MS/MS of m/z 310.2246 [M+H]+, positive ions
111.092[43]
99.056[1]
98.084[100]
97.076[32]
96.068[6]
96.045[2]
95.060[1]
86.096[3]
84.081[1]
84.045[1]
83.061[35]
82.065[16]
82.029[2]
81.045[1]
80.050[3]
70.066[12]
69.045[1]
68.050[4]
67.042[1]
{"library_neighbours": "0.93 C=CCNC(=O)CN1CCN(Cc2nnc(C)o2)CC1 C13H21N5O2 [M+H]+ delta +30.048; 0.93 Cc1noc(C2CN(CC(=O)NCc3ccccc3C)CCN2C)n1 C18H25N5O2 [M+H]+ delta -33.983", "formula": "C15H27N5O2", "smiles": "CCc1nnc(CN2CCN(CC(=O)NCC(C)C)CC2)o1", "name": "2-{4-[(5-ethyl-1,3,4-oxadiazol-2-yl)methyl]piperazin-1-yl}-N-(2-methylpropyl)acetamide", "instrument": "Bruker timsTOF Pro 2", "collision_energy": "60 eV", "ccs": "183.1"}
